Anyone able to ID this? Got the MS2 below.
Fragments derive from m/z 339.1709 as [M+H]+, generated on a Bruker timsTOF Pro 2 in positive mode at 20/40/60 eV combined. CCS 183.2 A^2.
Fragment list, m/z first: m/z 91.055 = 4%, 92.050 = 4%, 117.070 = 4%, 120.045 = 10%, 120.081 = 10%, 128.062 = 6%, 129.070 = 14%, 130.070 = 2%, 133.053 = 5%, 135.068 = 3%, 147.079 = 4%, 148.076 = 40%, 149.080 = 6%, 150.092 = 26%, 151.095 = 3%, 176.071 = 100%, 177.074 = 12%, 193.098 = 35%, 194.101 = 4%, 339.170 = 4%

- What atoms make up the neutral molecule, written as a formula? C20H22N2O3
- Compound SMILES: CN1CCOc2ccc(C(=O)NC3c4ccccc4CCC3O)cc21
